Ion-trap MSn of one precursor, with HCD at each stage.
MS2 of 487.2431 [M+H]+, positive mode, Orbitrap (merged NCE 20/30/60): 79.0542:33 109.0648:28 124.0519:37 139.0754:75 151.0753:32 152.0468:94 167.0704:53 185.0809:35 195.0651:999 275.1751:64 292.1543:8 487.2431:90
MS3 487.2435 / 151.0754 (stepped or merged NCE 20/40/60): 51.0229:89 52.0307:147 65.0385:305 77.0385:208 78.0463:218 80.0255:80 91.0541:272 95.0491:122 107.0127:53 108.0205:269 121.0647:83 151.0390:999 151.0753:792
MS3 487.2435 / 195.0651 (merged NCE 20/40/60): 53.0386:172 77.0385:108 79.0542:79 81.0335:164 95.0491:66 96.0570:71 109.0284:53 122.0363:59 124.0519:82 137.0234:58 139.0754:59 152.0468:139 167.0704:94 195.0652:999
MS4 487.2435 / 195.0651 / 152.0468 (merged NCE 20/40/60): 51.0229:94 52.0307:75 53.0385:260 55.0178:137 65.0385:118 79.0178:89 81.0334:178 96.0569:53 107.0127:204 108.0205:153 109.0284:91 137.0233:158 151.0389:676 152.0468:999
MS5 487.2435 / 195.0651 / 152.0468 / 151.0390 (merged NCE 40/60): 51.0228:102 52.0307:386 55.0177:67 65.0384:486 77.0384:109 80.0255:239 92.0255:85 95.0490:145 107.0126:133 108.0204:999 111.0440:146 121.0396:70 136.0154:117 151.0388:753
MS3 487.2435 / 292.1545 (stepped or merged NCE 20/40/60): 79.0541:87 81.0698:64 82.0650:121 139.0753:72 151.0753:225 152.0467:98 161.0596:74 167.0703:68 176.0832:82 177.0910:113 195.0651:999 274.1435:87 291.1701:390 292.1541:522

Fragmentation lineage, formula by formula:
C26H35N2O7+, minus C17H24N2O5 gives C9H11O2+
C26H35N2O7+, minus C16H24N2O3 gives C10H11O4+, minus C2H3O gives C8H8O3+, minus H gives C8H7O3+
C26H35N2O7+, minus C10H13NO3 gives C16H22NO4+
- Empirical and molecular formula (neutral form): C26H34N2O7
- Molecule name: N-[(3,5-DIMETHOXYPHENYL)METHYL]-4-METHYL-1-(3,4,5-TRIMETHOXYBENZOYL)PIPERIDINE-4-CARBOXAMIDE
- Structure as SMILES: C(=O)(NCc1cc(OC)cc(OC)c1)C1(C)CCN(C(=O)c2cc(OC)c(OC)c(OC)c2)CC1
